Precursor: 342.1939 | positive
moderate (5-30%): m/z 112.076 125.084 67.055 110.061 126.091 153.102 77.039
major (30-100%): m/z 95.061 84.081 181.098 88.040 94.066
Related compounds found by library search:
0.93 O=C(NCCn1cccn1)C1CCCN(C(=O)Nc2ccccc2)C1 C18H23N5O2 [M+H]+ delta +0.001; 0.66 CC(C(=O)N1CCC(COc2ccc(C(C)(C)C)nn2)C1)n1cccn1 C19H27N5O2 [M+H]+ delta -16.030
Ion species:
[M+NH4]+
State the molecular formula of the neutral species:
C18H20N4O2
Which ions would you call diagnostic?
77.039 = phenyl
Identified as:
4-methyl-5-[4-(4-methylbenzoyl)piperazine-1-carbonyl]pyrimidine
Canonical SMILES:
Cc1ccc(C(=O)N2CCN(C(=O)c3cncnc3C)CC2)cc1
MS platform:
Bruker timsTOF Pro 2
Collision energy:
60 eV
